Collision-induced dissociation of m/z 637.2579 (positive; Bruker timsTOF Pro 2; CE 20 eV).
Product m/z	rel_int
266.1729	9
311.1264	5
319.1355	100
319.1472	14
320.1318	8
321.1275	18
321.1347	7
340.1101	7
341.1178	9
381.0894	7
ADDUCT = [2M+H]+
FORMULA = C16H19ClN4O
